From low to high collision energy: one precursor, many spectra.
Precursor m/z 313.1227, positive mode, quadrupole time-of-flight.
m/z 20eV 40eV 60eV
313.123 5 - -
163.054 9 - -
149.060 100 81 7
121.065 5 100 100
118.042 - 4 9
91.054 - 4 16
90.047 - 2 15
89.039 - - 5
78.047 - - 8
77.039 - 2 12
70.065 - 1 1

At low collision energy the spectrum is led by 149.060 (C9H9O2+); at high energy, 121.065 (C8H9O+) takes over.
How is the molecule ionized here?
[M+H]+
What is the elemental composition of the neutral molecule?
C14H20N2O4S
Any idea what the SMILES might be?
COC(=O)c1ccc(CN(C)S(=O)(=O)N2CCCC2)cc1
